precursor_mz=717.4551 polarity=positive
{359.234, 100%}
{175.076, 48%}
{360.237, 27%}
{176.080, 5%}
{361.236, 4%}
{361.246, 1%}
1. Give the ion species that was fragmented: [2M+H]+
2. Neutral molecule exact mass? 358.2256
3. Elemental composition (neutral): C21H30N2O3
4. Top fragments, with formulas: 359.234 C21H31N2O3+; 175.076 C11H11O2+
5. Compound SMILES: CC1(C)Cc2cc(C(=O)N3CCC(N4CCCOCC4)CC3)ccc2O1
6. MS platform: Bruker timsTOF Pro 2
7. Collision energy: 20/40/60 eV combined
8. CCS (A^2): 280.1
